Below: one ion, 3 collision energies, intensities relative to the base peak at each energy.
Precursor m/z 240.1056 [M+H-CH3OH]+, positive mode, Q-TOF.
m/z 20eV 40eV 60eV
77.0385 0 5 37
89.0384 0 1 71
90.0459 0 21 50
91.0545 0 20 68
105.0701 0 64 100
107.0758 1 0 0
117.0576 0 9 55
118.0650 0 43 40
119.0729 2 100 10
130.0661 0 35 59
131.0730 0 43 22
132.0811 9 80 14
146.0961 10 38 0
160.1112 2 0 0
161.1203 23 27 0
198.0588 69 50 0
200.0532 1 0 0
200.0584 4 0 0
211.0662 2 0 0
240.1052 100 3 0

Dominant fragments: 198.0588 C9H12NO2S+; 161.1203 C11H15N+; 146.0961 C10H12N+; 132.0811 C9H10N+; 91.0545 C7H7+; 90.0459 C7H6+; 89.0384 C7H5+; 77.0385 C6H5+. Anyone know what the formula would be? C13H21NO3S. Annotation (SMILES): CCC(COC)Nc1ccc(C)c(S(C)(=O)=O)c1.
